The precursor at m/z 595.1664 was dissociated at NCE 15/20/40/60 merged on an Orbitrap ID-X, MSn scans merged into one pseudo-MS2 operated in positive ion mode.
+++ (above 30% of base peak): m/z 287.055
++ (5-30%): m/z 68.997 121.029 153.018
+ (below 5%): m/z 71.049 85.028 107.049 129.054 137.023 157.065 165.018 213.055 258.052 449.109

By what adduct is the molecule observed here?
[M+H]+
Which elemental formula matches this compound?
C27H30O15
Biosynthetic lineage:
Shikimates and Phenylpropanoids; Flavonoids; Flavonols
Resolved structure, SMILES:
CC1OC(OC2C(Oc3cc(O)c4c(=O)c(O)c(-c5ccc(O)cc5)oc4c3)OC(CO)C(O)C2O)C(O)C(O)C1O
Common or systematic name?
kaempferol-7-O-hexosyl(1-2)deoxyhexoside
From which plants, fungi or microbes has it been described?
Camellia sinensis
